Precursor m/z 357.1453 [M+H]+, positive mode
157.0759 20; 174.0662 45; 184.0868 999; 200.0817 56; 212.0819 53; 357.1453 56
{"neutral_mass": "356.1386", "formula": "C20H16N6O", "groups": "benzene ring, pyridine", "smiles": "O=c1ccc(-c2ccncc2)nn1C1CN(c2cnc3ccccc3n2)C1", "instrument": "Orbitrap ID-X", "collision_energy": "NCE 30"}
